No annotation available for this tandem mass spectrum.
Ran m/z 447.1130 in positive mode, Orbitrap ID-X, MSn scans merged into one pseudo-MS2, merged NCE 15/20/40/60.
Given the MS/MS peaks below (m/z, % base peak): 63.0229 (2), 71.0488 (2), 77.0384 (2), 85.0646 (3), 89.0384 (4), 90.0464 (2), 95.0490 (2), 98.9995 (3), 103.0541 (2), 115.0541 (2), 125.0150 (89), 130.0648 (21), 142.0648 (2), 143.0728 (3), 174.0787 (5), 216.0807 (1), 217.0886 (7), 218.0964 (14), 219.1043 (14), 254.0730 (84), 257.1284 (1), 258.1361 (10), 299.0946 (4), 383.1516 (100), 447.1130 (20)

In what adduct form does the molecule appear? [M+H]+. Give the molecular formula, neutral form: C22H23ClN2O4S. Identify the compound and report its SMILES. O=C(Cn1cc(S(=O)(=O)Cc2ccccc2Cl)c2ccccc21)NCC1CCCO1.
